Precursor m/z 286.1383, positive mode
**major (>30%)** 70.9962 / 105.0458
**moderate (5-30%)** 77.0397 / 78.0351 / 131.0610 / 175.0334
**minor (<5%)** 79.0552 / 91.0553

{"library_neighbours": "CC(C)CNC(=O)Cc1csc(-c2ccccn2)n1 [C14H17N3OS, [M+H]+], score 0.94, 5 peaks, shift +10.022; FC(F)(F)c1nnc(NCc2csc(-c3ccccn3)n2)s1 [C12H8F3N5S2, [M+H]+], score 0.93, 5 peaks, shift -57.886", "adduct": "[M+H]+", "neutral_mass": "285.1300", "candidate_formulas": "C10H18F3N3O3 (+3.5 ppm), C16H19N3S (+3.7 ppm), C13H23N3S2 (-8.1 ppm), C18H20ClN (+9.1 ppm), C13H15N7O (-9.8 ppm); 21 CHNOPSFCl formulas within 10 ppm", "formula": "C16H19N3S", "precursor_ion": "C16H20N3S+", "fragments": "175.0334 C9H7N2S+, 91.0553 C7H7+, 78.0351 C5H4N+, 77.0397 C6H5+", "groups": "secondary amine, pyridine, thiazole", "name": "N-{[2-(pyridin-2-yl)-1,3-thiazol-4-yl]methyl}spiro[3.3]heptan-2-amine", "smiles": "c1ccc(-c2nc(CNC3CC4(CCC4)C3)cs2)nc1", "instrument": "Bruker timsTOF Pro 2", "collision_energy": "60 eV"}
